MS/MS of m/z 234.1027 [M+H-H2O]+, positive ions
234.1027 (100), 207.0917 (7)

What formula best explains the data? C15H13N3O. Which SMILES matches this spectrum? c1ccc(C2=NC(N)C(=O)Nc3ccccc32)cc1. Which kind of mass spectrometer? Orbitrap ID-X. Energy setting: NCE 20.
